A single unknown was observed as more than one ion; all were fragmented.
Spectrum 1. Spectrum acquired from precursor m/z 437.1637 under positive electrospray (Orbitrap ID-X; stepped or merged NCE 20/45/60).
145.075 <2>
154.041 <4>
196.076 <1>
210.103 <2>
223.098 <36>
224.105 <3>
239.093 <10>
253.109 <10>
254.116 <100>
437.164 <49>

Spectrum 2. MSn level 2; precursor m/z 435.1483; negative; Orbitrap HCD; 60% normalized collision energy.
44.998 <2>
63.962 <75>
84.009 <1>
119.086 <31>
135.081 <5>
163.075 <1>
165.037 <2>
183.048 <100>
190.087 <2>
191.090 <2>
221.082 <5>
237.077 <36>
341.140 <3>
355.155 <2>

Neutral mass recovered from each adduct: 436.1564 from 437.1637 as [M+H]+; 436.1556 from 435.1483 as [M-H]-.
Molecular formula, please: C23H24N4O3S
Fragment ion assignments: from the [M+H]+ precursor, 253.109 C14H13N4O+; 239.093 C13H11N4O+; 223.098 C13H11N4+
Top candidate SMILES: COc1ccc2nc(-c3ccc(C)c(NS(=O)(=O)c4cc(C)c(C)cc4C)c3)cn2n1
